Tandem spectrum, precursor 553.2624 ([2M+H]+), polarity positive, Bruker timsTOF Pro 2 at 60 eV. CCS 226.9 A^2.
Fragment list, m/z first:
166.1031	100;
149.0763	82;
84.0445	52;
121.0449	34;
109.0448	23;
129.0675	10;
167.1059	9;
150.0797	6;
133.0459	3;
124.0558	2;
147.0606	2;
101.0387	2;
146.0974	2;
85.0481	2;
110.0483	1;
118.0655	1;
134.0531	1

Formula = C15H17FN2O2
Fragments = 166.1031 C10H13FN+; 149.0763 C10H10F+; 84.0445 C4H6NO+
Groups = amide; lactam; benzene ring; aryl fluoride
Smiles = O=C1CCC(C(=O)NCC2(c3ccc(F)cc3)CC2)N1
